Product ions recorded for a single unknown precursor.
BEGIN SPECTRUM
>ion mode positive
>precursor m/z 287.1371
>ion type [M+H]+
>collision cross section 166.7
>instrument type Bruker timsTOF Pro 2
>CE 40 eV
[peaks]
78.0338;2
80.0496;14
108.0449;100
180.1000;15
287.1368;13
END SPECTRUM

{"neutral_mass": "286.1293", "formula": "C14H17F3N2O", "rdbe": "6", "smiles": "C1(C)(C)CN(C(=O)c2cccnc2)CCC1C(F)(F)F"}
